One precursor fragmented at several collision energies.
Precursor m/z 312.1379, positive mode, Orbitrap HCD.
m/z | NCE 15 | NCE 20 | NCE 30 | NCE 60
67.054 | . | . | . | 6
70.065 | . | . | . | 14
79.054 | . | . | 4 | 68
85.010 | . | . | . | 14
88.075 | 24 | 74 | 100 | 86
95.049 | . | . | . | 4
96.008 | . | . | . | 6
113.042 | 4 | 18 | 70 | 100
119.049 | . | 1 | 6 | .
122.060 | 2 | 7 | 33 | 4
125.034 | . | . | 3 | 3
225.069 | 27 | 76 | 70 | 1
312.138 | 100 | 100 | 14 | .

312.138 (C14H22N3O3S+) is most intense at low collision energy but is overtaken by 113.042 (C6H9S+) at high collision energy.
- Which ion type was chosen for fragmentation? [M+H]+
- MS2 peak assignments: 225.069 C10H13N2O2S+; 122.060 C7H8NO+; 113.042 C6H9S+; 88.075 C4H10NO+; 85.010 C4H5S+; 70.065 C4H8N+
- From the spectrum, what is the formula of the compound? C14H21N3O3S
- Enter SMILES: O=C(NCC1(N2CCOCC2)CCSCC1)c1ccno1
